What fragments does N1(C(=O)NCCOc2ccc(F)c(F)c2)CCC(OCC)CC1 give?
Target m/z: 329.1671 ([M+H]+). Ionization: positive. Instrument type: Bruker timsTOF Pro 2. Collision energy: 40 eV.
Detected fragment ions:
intense (30-100%): 84.0819 [C5H10N+]	128.0714 [C6H10NO2+]. moderate (5-30%): 110.0614	112.1128 [C7H14N+]	153.1028 [C8H13N2O+]	199.1444 [C10H19N2O2+]. faint (0-5%): 82.0668 [C5H8N+]	99.0561 [C4H7N2O+]	100.0405 [C4H6NO2+]	156.1026 [C8H14NO2+].
CCS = 181.5
